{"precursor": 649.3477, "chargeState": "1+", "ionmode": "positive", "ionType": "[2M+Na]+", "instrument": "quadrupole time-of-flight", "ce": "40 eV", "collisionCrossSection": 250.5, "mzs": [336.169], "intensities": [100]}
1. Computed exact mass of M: 313.1790
2. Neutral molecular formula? C18H23N3O2
